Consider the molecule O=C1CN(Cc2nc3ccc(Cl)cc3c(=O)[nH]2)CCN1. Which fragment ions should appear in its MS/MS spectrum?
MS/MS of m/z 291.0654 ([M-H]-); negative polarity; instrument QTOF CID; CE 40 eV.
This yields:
ProductMz	norm. int.	Annotation
157.041	3	C9H5N2O-
157.045	3
192.011	28
193.017	100	C9H6ClN2O-
234.044	11	C11H9ClN3O-
